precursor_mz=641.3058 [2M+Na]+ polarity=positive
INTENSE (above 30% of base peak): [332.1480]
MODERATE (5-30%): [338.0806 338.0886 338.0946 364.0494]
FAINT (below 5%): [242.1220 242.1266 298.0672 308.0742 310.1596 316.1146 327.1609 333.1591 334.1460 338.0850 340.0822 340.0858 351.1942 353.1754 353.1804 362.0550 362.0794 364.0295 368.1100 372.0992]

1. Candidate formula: C17H19N5O
2. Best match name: N-[1-(2-methylphenyl)-1H-pyrazol-5-yl]-4-(1H-pyrazol-1-yl)butanamide
3. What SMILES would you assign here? Cc1ccccc1-n1nccc1NC(=O)CCCn1cccn1
4. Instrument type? Bruker timsTOF Pro 2
5. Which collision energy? stepped 20/40/60 eV
6. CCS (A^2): 244.5
